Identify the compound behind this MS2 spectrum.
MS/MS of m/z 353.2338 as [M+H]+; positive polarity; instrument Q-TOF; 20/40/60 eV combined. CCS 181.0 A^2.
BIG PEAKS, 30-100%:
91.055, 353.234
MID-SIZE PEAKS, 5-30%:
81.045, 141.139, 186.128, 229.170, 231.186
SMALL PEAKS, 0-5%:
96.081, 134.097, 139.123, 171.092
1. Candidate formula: C21H28N4O
2. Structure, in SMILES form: CC12CN(Cc3ccccc3)CC1(C)CN(C(=O)CCc1cn[nH]c1)C2
